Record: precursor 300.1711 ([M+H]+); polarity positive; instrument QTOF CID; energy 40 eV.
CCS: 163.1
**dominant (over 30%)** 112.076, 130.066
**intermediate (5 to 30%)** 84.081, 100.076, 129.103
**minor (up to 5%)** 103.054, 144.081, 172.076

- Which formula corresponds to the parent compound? C17H21N3O2
- Diagnostic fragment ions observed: 130.066 = indolylmethyl (quinolinium), 84.081 = tetrahydropyridinium (piperidine type)
- Output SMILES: C1CC(C(N)=O)CN(C(=O)CCc2c[nH]c3ccccc23)C1
